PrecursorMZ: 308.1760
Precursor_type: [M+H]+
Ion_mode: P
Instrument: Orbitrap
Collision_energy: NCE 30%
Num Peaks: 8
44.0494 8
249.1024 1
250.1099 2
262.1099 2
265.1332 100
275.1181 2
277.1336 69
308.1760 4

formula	C19H21N3O
precursor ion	C19H22N3O+
groups	aldehyde, tertiary amine, benzene ring, imidazole
smiles	CN1CCC(=C2c3ccccc3CCn3c(C=O)cnc32)CC1
name	Alcaftadine
